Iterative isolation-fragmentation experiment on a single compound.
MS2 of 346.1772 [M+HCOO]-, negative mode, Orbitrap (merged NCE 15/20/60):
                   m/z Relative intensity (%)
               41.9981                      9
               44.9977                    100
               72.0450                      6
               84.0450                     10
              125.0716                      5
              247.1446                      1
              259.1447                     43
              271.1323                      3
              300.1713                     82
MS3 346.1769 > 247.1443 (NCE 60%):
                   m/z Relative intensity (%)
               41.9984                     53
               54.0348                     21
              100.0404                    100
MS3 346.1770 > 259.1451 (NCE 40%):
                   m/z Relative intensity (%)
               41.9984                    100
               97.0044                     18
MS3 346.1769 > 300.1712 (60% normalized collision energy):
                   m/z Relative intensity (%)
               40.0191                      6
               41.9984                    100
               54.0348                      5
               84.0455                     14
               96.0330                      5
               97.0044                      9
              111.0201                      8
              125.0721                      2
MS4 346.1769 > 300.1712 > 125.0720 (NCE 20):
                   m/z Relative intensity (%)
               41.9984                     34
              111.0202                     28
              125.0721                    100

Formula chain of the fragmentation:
C18H24N3O4- -(CH2O2)-> C17H22N3O2- -(C11H13NO)-> C6H9N2O-
Proposed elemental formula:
C17H23N3O2
SMILES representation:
CCc1onc(C)c1NC(=O)NC(C)c1cc(C)cc(C)c1
